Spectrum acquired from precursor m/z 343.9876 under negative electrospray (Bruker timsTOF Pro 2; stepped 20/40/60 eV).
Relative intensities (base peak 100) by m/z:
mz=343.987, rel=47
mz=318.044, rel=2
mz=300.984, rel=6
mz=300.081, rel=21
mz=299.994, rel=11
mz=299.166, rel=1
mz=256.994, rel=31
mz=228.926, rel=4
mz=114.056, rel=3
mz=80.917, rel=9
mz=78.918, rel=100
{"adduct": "[M-H]-", "formula": "C11H12BrN3O5", "fragments": "228.926 C6H2BrN2O3-; 114.056 C5H8NO2-; 78.918 Br-", "rdbe": "7", "smiles": "O=C(O)C1CCN(C(=O)Cn2cc(Br)c(=O)[nH]c2=O)C1", "name": "1-[2-(5-bromo-2,4-dioxo-1,2,3,4-tetrahydropyrimidin-1-yl)acetyl]pyrrolidine-3-carboxylic acid"}
